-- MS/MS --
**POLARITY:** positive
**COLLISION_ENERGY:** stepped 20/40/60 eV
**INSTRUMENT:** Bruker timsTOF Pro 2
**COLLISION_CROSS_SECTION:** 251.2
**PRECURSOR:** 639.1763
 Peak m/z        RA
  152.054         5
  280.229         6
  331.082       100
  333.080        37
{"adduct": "[2M+Na]+", "formula": "C15H17ClN2O3"}
